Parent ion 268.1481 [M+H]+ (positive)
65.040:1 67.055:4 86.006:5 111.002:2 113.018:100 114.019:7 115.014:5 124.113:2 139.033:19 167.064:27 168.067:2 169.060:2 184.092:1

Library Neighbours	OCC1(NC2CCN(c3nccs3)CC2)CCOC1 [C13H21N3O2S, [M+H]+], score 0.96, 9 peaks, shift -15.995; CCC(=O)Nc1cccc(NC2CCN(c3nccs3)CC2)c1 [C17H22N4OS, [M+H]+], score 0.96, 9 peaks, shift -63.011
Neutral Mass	267.1405
Candidate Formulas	C13H21N3OS (+1.1 ppm), C18H18FN (-5.6 ppm), C12H26ClNOS (-5.8 ppm), C15H19F2NO (-9.9 ppm); 14 CHNOPSFCl formulas within 10 ppm
Formula	C13H21N3OS
Fragments	167.064 C8H11N2S+; 139.033 C6H7N2S+; 113.018 C4H5N2S+
Rdbe	5
Smiles	OCC1(CNC2CCN(c3nccs3)CC2)CC1
Instrument	Bruker timsTOF Pro 2
Collision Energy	40 eV
Ccs	157.9
